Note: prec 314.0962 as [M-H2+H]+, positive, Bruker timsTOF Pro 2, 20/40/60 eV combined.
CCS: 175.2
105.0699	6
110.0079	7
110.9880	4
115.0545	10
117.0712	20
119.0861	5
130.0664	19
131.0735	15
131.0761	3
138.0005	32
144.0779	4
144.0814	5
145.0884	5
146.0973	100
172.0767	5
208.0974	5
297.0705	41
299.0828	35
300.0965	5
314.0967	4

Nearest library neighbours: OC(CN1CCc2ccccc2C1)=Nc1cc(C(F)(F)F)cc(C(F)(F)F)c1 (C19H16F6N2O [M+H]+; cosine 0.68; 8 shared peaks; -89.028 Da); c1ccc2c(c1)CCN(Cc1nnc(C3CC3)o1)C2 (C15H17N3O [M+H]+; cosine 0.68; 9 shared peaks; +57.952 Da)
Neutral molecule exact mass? 315.1041
Possible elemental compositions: C16H14F5N (-0.2 ppm), C16H17N3O2S (+1.4 ppm), C21H14FNO (-4.3 ppm), C9H20ClFN5O2P (+5.9 ppm), C18H18ClNO2 (+6.2 ppm); 47 CHNOPSFCl formulas within 10 ppm
Empirical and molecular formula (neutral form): C16H17N3O2S
From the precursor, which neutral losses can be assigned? H3N (ammonia) to 297.0705
Putative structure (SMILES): NC(=O)c1ccsc1NC(=O)CN1CCc2ccccc2C1
Compound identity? 2-[2-(1,2,3,4-tetrahydroisoquinolin-2-yl)acetamido]thiophene-3-carboxamide
